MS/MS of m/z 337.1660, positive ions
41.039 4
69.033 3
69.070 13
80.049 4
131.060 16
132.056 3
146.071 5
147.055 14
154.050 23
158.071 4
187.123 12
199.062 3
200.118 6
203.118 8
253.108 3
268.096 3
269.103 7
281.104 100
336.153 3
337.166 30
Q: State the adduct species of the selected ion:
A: [M+H]+
Q: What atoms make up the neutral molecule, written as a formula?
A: C19H20N4O2
Q: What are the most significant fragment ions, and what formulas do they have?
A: 281.104 C15H13N4O2+; 147.055 C8H7N2O+; 69.070 C5H9+
Q: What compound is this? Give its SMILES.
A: c1cc(N2CCCCC2)ccc1-c1noc(-c2cc(C3CC3)on2)n1
Q: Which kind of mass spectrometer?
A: Orbitrap ID-X
Q: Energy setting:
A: NCE 45%
